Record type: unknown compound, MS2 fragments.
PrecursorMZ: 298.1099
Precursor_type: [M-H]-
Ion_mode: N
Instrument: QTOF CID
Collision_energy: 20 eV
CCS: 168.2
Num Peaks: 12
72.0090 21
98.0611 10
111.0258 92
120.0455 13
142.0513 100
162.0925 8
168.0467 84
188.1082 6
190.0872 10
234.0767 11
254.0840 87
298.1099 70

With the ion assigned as [M-H]-, the free molecule has mass 298.1099 + 1.0073 = 299.1172.
Taking C14H18FNO5 from the 31 candidates at 10 ppm (+0.9 ppm error, RDBE 6).
Candidate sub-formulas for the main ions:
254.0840 C12H13FNO4-, loss of C2H4O
234.0767 C12H12NO4-, loss of C2H5FO
190.0872 C11H12NO2-, loss of C3H5FO3
168.0467 C8H7FNO2-, loss of C6H10O3
142.0513 C6H8NO3-, loss of C8H9FO2
120.0455 C7H6NO-, loss of C7H11FO4
111.0258 C6H4FO-, loss of C8H13NO4
98.0611 C5H8NO-, loss of C9H9FO4
72.0090 C2H2NO2-, loss of C12H15FO3
Proposed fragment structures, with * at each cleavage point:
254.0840 *C(NC(=O)C(CC)Oc1ccccc1F)C(=O)O
234.0767 *c1ccccc1OC(CC)C(=O)NC(*)C(=O)O
168.0467 *NC(=O)C(*)Oc1ccccc1F
142.0513 *C(CC)C(=O)NC(*)C(=O)O
Verdict: (2S,3R)-2-[2-(2-fluorophenoxy)butanamido]-3-hydroxybutanoic acid, formula C14H18FNO5, SMILES OC(C)C(NC(=O)C(CC)Oc1ccccc1F)C(=O)O.
